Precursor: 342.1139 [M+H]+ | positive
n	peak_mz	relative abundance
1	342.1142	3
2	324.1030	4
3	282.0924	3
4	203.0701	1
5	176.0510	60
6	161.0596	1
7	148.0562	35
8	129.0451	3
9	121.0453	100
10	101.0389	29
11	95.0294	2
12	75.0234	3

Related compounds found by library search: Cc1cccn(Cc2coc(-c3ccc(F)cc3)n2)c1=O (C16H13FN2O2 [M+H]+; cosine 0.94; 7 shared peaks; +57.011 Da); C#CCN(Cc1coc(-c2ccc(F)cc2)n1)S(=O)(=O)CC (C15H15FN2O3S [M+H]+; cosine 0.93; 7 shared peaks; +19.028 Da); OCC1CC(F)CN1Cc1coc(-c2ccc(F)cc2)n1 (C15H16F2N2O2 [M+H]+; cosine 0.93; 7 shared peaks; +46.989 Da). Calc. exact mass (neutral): 341.1063. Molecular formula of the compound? C19H16FNO4. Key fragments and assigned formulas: 324.1030 C19H15FNO3+, 176.0510 C10H7FNO+, 148.0562 C9H7FN+, 101.0389 C8H5+, 75.0234 C6H3+. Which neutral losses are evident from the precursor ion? H2O (water) to 324.1030. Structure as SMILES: c1cc(CCC(=O)O)ccc1OCc1coc(-c2cccc(F)c2)n1. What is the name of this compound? 3-(4-{[2-(3-fluorophenyl)-1,3-oxazol-4-yl]methoxy}phenyl)propanoic acid. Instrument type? Bruker timsTOF Pro 2. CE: stepped 20/40/60 eV. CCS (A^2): 170.5.
